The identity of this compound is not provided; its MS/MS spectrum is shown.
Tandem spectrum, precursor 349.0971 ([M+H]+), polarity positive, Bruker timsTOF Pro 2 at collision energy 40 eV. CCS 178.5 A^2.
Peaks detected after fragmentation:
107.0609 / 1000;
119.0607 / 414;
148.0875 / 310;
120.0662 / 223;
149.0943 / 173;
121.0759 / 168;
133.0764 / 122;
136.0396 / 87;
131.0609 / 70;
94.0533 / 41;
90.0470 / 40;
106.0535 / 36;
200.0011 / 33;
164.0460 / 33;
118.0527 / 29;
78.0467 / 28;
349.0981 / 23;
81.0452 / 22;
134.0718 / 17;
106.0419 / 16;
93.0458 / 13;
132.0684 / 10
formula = C15H16N4O4S
smiles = Cc1ccc([N+](=O)[O-])cc1S(=O)(=O)N1CCC(c2cnccn2)C1
